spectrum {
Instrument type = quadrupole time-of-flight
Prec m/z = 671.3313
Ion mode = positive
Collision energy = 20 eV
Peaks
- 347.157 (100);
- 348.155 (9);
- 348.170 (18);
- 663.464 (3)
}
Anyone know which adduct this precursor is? [2M+Na]+
Calculate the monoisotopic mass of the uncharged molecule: 324.1699
Elemental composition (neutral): C17H20N6O
Number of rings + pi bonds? 11
